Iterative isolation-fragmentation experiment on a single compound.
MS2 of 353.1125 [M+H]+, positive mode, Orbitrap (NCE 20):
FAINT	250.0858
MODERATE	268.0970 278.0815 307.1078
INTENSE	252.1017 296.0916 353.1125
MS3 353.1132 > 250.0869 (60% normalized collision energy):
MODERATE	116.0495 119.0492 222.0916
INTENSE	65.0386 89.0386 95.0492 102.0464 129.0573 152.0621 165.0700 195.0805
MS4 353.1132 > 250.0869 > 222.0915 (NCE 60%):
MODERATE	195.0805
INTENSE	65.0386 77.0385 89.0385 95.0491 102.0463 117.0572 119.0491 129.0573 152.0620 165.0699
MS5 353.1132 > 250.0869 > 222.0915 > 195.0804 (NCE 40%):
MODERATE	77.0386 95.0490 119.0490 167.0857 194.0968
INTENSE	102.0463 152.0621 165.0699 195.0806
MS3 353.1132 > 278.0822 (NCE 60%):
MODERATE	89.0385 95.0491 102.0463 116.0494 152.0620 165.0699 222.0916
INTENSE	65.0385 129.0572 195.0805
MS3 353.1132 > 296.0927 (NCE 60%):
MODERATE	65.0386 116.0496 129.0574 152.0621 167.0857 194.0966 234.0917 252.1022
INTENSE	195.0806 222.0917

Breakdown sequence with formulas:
C19H17N2O5+ -(C3H5NO3)-> C16H12NO2+ -(CO)-> C15H12NO+ -(CHN)-> C14H11O+
C19H17N2O5+ -(C2H5NO2)-> C17H12NO3+
C19H17N2O5+ -(C2H3NO)-> C17H14NO4+
Suggest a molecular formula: C19H16N2O5. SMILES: Cc1nc(C(=O)NCC(=O)O)c(O)c2ccc(Oc3ccccc3)cc12. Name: Roxadustat.
